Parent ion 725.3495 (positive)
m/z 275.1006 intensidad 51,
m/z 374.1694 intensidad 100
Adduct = [2M+Na]+
Formula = C17H25N3O5
Precursor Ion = C34H50N6NaO10+
Fragments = 374.1694 C17H25N3NaO5+, 275.1006 C12H16N2NaO4+
Rdbe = 7
Name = 1-{3-[3-hydroxy-3-(pyrrolidine-1-carbonyl)piperidin-1-yl]-3-oxopropyl}pyrrolidine-2,5-dione
Smiles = O=C(CCN1C(=O)CCC1=O)N1CCCC(O)(C(=O)N2CCCC2)C1
Instrument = Bruker timsTOF Pro 2
Collision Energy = 60 eV
Ccs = 249.7
